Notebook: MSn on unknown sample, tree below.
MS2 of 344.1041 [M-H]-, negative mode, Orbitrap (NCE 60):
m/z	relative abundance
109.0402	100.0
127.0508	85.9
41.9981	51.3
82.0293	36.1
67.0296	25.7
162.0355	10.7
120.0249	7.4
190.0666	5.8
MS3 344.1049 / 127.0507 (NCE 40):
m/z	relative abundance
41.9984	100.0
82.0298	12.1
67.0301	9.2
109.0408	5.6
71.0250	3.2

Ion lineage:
C17H15FN3O4-, minus C12H8FNO2 gives C5H7N2O2-
{"formula": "C17H16FN3O4", "smiles": "O=C1CCC(NC(=O)CCc2ncc(-c3ccc(F)cc3)o2)C(=O)N1"}
